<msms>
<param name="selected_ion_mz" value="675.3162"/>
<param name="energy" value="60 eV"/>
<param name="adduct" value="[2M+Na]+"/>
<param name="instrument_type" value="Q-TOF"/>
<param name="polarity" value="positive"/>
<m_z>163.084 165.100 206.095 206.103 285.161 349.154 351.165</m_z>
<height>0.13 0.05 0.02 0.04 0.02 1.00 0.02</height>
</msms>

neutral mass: 326.1630
formula: C19H22N2O3
fragments: 165.100 C7H14N2NaO+; 163.084 C7H12N2NaO+
smiles: CC(=O)N1CCCN(C(=O)COc2ccc3ccccc3c2)CC1
